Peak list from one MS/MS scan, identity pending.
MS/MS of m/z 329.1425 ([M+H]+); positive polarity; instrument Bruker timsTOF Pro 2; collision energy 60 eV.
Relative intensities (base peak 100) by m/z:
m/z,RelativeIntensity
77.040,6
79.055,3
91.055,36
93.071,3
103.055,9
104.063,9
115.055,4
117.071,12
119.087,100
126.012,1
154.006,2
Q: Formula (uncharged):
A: C19H21ClN2O
Q: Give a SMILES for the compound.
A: Cc1cccc(C)c1CNc1ccc(C(=O)NC2CC2)c(Cl)c1
